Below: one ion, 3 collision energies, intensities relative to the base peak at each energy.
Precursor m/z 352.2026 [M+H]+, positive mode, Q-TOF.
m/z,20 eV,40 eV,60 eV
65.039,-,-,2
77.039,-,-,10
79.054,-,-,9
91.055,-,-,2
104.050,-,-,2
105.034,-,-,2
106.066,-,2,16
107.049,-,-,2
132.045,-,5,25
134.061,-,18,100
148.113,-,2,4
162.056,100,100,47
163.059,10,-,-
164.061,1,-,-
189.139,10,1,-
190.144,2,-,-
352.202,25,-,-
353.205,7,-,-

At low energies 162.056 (C9H8NO2+) dominates the spectrum; 134.061 (C8H8NO+) does so at high energies.
FRAGMENTS: 162.056 C9H8NO2+, 134.061 C8H8NO+, 132.045 C8H6NO+, 106.066 C7H8N+
FORMULA: C21H25N3O2
SMILES: c1cc(C)cc(N2CCN(Cc3ccc4c(c3)NC(=O)CO4)CC2)c1C
